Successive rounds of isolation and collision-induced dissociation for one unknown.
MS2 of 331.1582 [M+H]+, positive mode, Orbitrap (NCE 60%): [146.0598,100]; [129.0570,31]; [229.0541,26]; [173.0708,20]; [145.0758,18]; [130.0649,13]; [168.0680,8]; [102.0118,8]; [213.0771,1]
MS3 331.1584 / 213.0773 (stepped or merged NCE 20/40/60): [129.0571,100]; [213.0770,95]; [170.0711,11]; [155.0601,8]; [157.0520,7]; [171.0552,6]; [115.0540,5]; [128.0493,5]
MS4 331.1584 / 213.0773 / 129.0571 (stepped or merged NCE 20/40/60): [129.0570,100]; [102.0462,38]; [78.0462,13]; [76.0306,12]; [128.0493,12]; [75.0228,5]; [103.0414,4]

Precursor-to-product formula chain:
C17H23N4OS+, minus C6H14S gives C11H9N4O+
FORMULA: C17H22N4OS
SMILES: c1cccc2c1NC(C)Oc1nc(SCCCCCC)nnc1-2
